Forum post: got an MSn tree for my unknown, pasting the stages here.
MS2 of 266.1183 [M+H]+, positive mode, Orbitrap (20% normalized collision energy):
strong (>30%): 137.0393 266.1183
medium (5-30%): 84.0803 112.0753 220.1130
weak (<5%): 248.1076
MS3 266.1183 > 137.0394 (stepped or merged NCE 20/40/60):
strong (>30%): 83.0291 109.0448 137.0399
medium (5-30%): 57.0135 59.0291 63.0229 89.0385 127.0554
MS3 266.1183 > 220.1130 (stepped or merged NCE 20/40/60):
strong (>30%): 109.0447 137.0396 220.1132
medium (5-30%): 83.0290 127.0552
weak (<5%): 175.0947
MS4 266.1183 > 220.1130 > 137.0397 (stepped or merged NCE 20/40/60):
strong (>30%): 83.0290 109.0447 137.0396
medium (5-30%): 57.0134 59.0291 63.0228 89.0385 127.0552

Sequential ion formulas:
C14H17FNO3+ -(C6H11NO2)-> C8H6FO+
C14H17FNO3+ -(CH2O2)-> C13H15FNO+ -(C5H9N)-> C8H6FO+
Question: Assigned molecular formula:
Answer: C14H16FNO3
Question: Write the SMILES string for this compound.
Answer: Cc1ccc(C(=O)N2CCC(C)(C(=O)O)C2)cc1F
